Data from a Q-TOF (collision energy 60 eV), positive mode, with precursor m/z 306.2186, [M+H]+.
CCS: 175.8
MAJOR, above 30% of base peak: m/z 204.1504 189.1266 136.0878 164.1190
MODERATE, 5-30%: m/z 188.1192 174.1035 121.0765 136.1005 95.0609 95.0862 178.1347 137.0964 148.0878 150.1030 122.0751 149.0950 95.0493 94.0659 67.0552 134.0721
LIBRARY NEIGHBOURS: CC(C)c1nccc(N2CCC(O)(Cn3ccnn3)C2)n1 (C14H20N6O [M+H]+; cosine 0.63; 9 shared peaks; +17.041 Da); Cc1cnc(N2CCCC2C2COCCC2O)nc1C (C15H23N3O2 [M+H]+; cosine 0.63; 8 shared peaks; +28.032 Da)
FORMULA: C17H27N3O2
SMILES: COC(=O)C1CCN(c2ccnc(C(C)(C)C)n2)C1C(C)C
